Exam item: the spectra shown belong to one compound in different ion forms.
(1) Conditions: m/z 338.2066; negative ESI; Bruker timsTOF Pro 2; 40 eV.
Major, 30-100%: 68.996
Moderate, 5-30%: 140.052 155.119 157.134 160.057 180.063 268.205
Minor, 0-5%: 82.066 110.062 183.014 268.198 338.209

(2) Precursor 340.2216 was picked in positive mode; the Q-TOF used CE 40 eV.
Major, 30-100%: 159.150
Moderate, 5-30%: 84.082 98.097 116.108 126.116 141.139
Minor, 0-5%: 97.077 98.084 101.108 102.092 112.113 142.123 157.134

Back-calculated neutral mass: 339.2139 from 338.2066 as [M-H]-, 339.2143 from 340.2216 as [M+H]+.
- Formula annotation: C15H28F3N3O2
- Assigned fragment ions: from the [M-H]- precursor, 160.057 C7H8F2NO-, 157.134 C8H17N2O-, 155.119 C8H15N2O-, 140.052 C7H7FNO-, 68.996 CF3-
- Output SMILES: CCC(C)C(NC(=O)N1CCN(CC(C)O)CC1C)C(F)(F)F
